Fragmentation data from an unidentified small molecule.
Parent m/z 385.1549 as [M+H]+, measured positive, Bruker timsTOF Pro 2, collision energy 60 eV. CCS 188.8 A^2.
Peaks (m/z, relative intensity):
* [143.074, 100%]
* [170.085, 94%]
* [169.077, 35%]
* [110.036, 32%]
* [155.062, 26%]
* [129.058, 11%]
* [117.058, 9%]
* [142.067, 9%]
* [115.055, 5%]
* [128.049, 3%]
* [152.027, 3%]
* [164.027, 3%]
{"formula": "C19H21ClN6O", "smiles": "Cn1cnc(C(=O)N2Cc3cnn(-c4ccccc4Cl)c3CC(C)(C)C2)n1"}
